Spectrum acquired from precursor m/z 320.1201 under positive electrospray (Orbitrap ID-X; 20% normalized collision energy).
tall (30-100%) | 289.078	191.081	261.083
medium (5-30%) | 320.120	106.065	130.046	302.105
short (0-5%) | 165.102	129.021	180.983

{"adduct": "[M+H]+", "candidate_formulas": "C16H15F2N3O2 (-1.3 ppm), C10H23ClFN3O3S (-1.4 ppm), C11H21N5O2S2 (-2.6 ppm), C9H15F2N9S (-3.4 ppm); 29 CHNOPSFCl formulas within 5 ppm", "formula": "C16H15F2N3O2", "fragments": "289.078 C15H11F2N2O2+; 261.083 C14H11F2N2O+; 191.081 C10H11N2O2+; 130.046 C6H6F2N+; 106.065 C7H8N+", "smiles": "CNC(=O)Cc1ccc(NC(=O)Nc2c(F)cccc2F)cc1"}
